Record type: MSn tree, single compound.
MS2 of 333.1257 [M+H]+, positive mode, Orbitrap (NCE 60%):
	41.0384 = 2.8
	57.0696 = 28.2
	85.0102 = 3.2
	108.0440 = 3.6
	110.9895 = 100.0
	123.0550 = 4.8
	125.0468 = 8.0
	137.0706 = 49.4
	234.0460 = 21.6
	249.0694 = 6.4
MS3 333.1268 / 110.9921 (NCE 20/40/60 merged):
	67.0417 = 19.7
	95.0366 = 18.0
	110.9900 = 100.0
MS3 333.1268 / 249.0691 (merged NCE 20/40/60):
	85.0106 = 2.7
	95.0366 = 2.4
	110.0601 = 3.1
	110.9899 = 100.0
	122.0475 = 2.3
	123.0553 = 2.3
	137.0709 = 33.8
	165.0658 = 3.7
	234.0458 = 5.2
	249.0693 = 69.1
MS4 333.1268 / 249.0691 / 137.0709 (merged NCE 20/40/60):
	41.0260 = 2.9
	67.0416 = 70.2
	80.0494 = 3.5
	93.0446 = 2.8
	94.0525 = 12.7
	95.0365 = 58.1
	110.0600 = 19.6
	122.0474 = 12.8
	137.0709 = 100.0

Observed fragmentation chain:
C17H21N2O3S+, minus C5H8O gives C12H13N2O2S+, minus C5H4OS gives C7H9N2O+
Question: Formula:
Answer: C17H20N2O3S
Question: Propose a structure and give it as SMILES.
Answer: CCCCC(=O)Nc1ccc(NC(=O)c2cccs2)cc1OC
